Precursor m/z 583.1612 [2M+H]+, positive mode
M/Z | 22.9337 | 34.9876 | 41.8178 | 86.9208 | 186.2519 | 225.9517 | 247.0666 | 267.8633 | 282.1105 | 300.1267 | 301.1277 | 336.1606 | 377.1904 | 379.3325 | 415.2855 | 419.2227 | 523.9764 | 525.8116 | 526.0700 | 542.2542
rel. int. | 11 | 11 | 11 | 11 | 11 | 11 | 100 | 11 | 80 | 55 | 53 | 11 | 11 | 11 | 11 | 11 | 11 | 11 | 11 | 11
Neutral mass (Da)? 291.0775
Which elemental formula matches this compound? C14H14ClN3O2
RDBE: 9
Instrument: Bruker timsTOF Pro 2
Collision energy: 40 eV
Collision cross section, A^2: 226.9
